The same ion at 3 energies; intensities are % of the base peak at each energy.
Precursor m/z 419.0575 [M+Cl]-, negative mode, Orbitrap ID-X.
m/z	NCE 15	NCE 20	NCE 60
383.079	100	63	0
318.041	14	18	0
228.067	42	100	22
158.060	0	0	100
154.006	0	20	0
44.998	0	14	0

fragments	383.079 C20H16ClN2O4-; 228.067 C13H10NO3-; 154.006 C7H5ClNO-; 44.998 CHO2-
formula	C20H17ClN2O4
smiles	COC(=O)C(Cc1cc(=O)[nH]c2ccccc12)NC(=O)c1ccc(Cl)cc1
name	Rebamipide methyl ester
